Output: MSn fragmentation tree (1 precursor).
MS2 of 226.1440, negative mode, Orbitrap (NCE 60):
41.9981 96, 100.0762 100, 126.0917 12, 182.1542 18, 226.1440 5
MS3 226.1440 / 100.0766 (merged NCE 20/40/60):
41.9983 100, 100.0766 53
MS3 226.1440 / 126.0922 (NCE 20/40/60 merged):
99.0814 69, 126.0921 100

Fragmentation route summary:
C12H20NO3-, minus C7H10O2 gives C5H10NO-
C12H20NO3-, minus C5H8O2 gives C7H12NO-
Which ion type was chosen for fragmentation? [M-H]-
Elemental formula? C12H21NO3
Deduced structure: CC(C)(C)C(=O)NC1CCC(C(=O)O)CC1
Identity: 4-(2,2-dimethylpropanamido)cyclohexane-1-carboxylic acid
